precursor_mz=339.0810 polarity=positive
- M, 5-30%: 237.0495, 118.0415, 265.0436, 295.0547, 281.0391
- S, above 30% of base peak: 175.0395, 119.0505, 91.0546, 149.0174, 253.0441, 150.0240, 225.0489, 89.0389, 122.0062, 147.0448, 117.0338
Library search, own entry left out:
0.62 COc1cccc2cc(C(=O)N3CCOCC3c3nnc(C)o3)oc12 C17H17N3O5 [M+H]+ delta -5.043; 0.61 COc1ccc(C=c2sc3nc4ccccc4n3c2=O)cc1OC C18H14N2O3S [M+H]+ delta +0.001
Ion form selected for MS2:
[M+H]+
What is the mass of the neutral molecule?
338.0725
Candidate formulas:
C18H14N2O3S (+3.6 ppm), C10H10N8O6 (+4.1 ppm), C13H20FO5PS (-4.7 ppm), C11H8F6N6 (+6.7 ppm); 106 CHNOPSFCl formulas within 10 ppm
Formula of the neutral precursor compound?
C18H14N2O3S
Can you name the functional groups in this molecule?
methoxy, benzene ring, imidazole, thiazole
Assigned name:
4-[(2,3-dimethoxyphenyl)methylidene]-5-thia-2,7-diazatricyclo[6.4.0.0,2,6]dodeca-1(12),6,8,10-tetraen-3-one
Connectivity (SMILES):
COc1cccc(C=c2sc3nc4ccccc4n3c2=O)c1OC
Which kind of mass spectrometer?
Bruker timsTOF Pro 2
Collision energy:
60 eV
Collision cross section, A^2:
177.2
